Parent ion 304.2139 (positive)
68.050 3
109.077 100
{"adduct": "[M+H]+", "candidate_formulas": "C16H25N5O (+2.4 ppm), C15H30ClN3O (-3.7 ppm), C16H33NS2 (+3.9 ppm); 8 CHNOPSFCl formulas within 10 ppm", "formula": "C16H25N5O", "precursor_ion": "C16H26N5O+", "fragments": "109.077 C6H9N2+", "name": "1-[(3,5-dimethyl-1,2-oxazol-4-yl)methyl]-4-[(1,3-dimethyl-1H-pyrazol-4-yl)methyl]piperazine", "smiles": "Cc1nn(C)cc1CN1CCN(Cc2c(C)noc2C)CC1", "instrument": "Bruker timsTOF Pro 2", "collision_energy": "stepped 20/40/60 eV", "ccs": "180.9"}
